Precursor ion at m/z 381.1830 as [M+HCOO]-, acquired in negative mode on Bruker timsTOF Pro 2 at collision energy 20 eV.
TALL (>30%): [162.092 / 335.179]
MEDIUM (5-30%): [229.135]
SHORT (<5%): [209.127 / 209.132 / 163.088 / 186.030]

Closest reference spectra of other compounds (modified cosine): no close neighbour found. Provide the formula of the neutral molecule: C18H25FN2O3. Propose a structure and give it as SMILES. C1(CF)(CNC(=O)N2Cc3ccccc3OC(C)C2)CCOCC1.
